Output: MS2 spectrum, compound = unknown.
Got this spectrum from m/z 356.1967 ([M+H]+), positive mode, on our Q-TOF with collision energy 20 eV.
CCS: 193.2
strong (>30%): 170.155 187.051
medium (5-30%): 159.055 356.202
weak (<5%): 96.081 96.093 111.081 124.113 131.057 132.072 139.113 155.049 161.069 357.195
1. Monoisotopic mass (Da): 355.1896
2. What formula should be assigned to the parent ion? C20H26N3O3+
3. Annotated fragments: 187.051 C10H7N2O2+, 170.155 C10H20NO+, 159.055 C9H7N2O+, 124.113 C8H14N+
4. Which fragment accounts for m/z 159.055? C9H7N2O+
5. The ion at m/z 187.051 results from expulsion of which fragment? C10H19NO
6. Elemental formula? C20H25N3O3
7. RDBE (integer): 10
8. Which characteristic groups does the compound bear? amide; benzene ring
9. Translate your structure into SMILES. CCOC1CC(N(C)C(=O)Cn2c(=O)cnc3ccccc32)C12CCC2
